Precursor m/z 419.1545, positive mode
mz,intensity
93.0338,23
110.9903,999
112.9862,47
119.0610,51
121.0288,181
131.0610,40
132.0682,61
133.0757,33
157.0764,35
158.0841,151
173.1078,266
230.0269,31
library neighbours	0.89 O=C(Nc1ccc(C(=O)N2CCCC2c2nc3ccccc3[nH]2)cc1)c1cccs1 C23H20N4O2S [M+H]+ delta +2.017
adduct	[M+H]+
formula	C23H22N4O2S
fragments	173.1078 C11H13N2+; 158.0841 C10H10N2+; 110.9903 C5H3OS+
smiles	CC(C)C(NC(=O)c1ccc(NC(=O)c2cccs2)cc1)c1nc2ccccc2[nH]1
instrument	Bruker timsTOF Pro 2
collision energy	60 eV
ccs	215.1
